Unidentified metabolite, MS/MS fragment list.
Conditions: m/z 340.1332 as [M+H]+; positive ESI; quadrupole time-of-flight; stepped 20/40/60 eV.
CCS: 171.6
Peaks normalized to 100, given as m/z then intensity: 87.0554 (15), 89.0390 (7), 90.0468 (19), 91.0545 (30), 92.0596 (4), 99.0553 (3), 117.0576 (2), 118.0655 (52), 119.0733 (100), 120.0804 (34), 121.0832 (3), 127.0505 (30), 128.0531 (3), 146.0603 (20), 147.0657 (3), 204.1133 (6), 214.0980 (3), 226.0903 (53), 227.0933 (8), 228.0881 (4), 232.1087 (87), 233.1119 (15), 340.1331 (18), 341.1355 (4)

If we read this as [M+H]+, the neutral should be 340.1332 - 1.0073 = 339.1259 Da.
Of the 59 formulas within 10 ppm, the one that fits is C15H21N3O4S (+1.9 ppm, RDBE 7).
Sub-formulas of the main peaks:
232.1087 C12H14N3O2+, loss of C3H8O2S
226.0903 C11H16NO2S+, loss of C4H6N2O2
119.0733 C8H9N+, loss of C7H13N2O4S
118.0655 C8H8N+, loss of C7H14N2O4S
91.0545 C7H7+, loss of C8H15N3O4S; benzyl/tropylium
Each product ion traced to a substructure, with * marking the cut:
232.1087 *Cc1cccc(NCC(=O)N2CCNC2=O)c1
226.0903 *CNc1cccc(CS(=O)(=O)C(C)C)c1
119.0733 *CNc1cccc(C*)c1
118.0655 *CNc1cccc(C*)c1
Pretty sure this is CC(C)S(=O)(=O)Cc1cccc(NCC(=O)N2CCNC2=O)c1 - formula checks out as C15H21N3O4S.
